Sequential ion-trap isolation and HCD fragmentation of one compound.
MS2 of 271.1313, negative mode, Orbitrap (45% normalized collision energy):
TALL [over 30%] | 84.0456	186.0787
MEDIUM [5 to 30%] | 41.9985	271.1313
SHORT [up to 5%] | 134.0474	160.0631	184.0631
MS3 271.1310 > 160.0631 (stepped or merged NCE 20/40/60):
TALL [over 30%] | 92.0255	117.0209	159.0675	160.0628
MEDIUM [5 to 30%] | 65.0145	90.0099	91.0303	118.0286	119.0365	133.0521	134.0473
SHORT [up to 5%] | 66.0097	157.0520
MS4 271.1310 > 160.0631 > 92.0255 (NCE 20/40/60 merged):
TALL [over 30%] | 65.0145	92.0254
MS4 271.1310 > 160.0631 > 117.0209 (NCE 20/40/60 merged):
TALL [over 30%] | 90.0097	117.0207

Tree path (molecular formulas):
C13H15N6O- -(C6H9NO)-> C7H6N5- -(C2H5N)-> C5HN4-
Determine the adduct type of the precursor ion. [M-H]-
Provide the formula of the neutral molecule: C13H16N6O
Report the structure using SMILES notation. O=C1CCCN1C1CCN(c2ncnc3nc[nH]c23)C1
